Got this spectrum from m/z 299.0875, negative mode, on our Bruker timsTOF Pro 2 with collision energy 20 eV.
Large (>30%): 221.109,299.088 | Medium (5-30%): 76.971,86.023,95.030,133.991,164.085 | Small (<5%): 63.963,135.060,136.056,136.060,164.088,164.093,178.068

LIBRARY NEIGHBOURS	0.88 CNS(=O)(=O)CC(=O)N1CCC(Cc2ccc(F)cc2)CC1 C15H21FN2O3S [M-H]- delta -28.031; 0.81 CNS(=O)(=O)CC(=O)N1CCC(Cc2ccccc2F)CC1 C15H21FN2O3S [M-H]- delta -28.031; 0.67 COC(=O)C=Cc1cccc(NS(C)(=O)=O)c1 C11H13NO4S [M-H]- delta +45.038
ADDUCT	[M-H]-
FORMULA	C13H17FN2O3S
FRAGMENTS	164.088 C10H11FN-, 133.991 C3H4NO3S-, 95.030 C6H4F-, 76.971 CHO2S-
RDBE	6
SMILES	CNS(=O)(=O)CC(=O)N1CCCC1c1cccc(F)c1
NAME	2-[2-(3-fluorophenyl)pyrrolidin-1-yl]-N-methyl-2-oxoethane-1-sulfonamide
